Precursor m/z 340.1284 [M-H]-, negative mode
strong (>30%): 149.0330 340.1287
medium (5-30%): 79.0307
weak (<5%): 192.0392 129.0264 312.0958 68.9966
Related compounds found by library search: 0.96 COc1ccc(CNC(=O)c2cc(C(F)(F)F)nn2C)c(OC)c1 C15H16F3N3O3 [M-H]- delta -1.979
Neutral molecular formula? C16H18F3N3O2
Molecular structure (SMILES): CCOc1ccccc1C(C)NC(=O)c1cc(C(F)(F)F)nn1C
Which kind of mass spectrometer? Bruker timsTOF Pro 2
Which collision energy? 20 eV
CCS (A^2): 179.3
